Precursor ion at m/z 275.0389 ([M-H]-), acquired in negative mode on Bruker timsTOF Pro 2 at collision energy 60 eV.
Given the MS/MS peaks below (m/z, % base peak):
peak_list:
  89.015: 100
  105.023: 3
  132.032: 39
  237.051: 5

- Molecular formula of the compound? C14H10ClFN2O
- Structure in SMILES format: Cc1ccn(Cc2ccc(F)cc2Cl)c(=O)c1C#N
